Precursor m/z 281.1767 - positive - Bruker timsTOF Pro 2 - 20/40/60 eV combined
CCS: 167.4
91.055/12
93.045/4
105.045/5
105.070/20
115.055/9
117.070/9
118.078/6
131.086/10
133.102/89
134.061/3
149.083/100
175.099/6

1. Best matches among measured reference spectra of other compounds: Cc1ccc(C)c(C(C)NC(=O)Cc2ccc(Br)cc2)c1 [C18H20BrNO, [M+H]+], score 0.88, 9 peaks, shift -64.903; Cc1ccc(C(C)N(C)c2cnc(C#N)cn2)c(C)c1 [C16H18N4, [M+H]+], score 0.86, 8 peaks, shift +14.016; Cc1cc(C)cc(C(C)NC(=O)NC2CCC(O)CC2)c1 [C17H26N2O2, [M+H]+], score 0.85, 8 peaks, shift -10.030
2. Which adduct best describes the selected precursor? [M+H]+
3. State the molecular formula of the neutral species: C17H20N4
4. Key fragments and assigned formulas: 149.083 C7H9N4+, 133.102 C10H13+, 131.086 C10H11+, 105.070 C8H9+, 91.055 C7H7+
5. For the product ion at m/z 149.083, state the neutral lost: C10H12
6. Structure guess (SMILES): Cc1ccc(C(C)N(C)c2nc(C)cc(C#N)n2)c(C)c1
7. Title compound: 2-{[1-(2,4-dimethylphenyl)ethyl](methyl)amino}-6-methylpyrimidine-4-carbonitrile
